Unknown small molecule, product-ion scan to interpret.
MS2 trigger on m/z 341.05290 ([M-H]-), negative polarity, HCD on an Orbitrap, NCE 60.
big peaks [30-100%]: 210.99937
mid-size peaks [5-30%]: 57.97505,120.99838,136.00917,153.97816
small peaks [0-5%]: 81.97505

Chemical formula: C16H14N4OS2
Identify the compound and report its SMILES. Cc1cc2c(=O)n(C)c(SCc3nc4ccccc4[nH]3)nc2s1
